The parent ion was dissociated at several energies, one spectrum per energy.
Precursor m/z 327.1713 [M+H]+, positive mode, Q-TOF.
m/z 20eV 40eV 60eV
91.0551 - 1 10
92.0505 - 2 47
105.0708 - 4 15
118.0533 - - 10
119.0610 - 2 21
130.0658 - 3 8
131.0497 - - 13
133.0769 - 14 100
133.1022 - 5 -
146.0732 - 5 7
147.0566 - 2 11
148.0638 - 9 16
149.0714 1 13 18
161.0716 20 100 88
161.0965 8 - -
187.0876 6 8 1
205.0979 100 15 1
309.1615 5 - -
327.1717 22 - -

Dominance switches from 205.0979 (C11H13N2O2+) to 133.0769 (C8H9N2+) across the collision energy range.
fragments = 205.0979 C11H13N2O2+, 161.0716 C9H9N2O+, 149.0714 C8H9N2O+, 148.0638 C8H8N2O+, 147.0566 C8H7N2O+, 133.0769 C8H9N2+, 131.0497 C9H7O+, 119.0610 C7H7N2+
formula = C19H22N2O3
smiles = Cc1ccc(OCC(O)Cn2c(=O)n(C)c3ccccc32)c(C)c1
